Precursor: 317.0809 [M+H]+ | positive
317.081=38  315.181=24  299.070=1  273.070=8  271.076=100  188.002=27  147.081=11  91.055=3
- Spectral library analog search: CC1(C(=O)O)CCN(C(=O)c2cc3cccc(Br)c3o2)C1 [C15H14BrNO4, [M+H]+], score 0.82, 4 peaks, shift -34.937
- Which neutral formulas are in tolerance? C11H14FN4O4P (-0.1 ppm), C12H16N2O6S (+2.3 ppm), C11H21ClO6S (-3.5 ppm), C13H9FN6O3 (+5.1 ppm); 75 CHNOPSFCl formulas within 10 ppm
- Formula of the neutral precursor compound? C12H16N2O6S
- Precursor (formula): C12H17N2O6S+
- Fragment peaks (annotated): 271.076 C11H15N2O4S+, 188.002 C6H6NO4S+
- Determine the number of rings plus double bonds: 6
- Please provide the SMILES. CNS(=O)(=O)c1ccc(C(=O)N2CCC(C)(C(=O)O)C2)o1
- Instrument: Bruker timsTOF Pro 2
- CE: 20 eV
- CCS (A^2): 172.4
